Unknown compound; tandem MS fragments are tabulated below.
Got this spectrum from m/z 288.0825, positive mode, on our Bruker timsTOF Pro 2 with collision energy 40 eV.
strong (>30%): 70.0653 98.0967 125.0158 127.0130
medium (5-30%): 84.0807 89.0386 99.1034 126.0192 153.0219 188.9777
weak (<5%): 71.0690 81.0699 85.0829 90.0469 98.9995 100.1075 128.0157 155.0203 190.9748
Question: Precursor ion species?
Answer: [M+H]+
Question: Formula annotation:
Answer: C13H18ClNO2S
Question: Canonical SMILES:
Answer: Cc1cc(S(=O)(=O)N2CCCCCC2)ccc1Cl
